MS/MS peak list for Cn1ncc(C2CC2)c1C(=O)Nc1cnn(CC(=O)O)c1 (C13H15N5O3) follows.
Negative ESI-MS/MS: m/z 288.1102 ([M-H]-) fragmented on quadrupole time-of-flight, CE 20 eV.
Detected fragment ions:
> 30 %: [288.110 [C13H14N5O3-] / 244.121 [C12H14N5O-] / 217.109]
5–30 %: [216.110 / 164.083 [C8H10N3O-] / 122.036 [C5H4N3O-] / 121.078 [C7H9N2-] / 94.067]
≤ 5 %: [150.067 [C7H8N3O-]]
